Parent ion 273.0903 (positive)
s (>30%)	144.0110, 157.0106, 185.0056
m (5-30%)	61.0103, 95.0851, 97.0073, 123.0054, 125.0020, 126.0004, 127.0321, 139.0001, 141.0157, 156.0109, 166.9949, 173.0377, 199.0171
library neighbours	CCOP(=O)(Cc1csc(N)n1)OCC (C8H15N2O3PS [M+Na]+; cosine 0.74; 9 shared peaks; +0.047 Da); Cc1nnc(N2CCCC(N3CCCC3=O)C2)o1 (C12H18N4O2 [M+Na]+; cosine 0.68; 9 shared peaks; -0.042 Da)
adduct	[M+H]+
formula	C11H16N2O4S
fragments	173.0377 C6H9N2O2S+, 156.0109 C6H6NO2S+, 144.0110 C5H6NO2S+
rdbe	5
instrument	Orbitrap ID-X
collision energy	NCE 60%
